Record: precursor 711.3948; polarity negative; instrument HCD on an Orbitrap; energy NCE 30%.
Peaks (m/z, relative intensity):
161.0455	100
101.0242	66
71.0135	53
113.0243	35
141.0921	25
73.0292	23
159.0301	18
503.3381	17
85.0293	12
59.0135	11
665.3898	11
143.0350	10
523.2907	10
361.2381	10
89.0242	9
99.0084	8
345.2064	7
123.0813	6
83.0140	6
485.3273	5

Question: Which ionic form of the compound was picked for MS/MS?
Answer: [M+HCOO]-
Question: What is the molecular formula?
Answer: C36H58O11
Question: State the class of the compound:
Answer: Steroids and steroid derivatives / Steroidal glycosides
Question: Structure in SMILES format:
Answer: CC(C)=CCC(O)C(C)(O)C1C(O)CC2(C)C3CC=C4C(CC(O)C(OC5OC(CO)C(O)C(O)C5O)C4(C)C)C3(C)C(=O)CC12C
